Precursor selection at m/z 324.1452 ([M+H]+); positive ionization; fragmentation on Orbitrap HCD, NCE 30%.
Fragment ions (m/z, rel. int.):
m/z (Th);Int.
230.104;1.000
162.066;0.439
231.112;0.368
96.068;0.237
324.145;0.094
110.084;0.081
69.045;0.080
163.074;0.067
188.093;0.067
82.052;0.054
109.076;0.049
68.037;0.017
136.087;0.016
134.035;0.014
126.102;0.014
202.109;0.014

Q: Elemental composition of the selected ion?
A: C17H18N5O2+
Q: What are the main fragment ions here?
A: 231.112 C13H15N2O2+; 230.104 C11H12N5O+; 162.066 C8H8N3O+; 110.084 C6H10N2+; 96.068 C5H8N2+
Q: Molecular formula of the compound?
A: C17H17N5O2
Q: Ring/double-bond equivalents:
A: 12
Q: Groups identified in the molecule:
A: aniline nitrogen, nitrile, benzene ring, imidazole
Q: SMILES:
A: c1nccn1CCCNc1oc(COc2ccccc2)nc1C#N
Q: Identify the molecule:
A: 5-{[3-(1H-imidazol-1-yl)propyl]amino}-2-(phenoxymethyl)-1,3-oxazole-4-carbonitrile
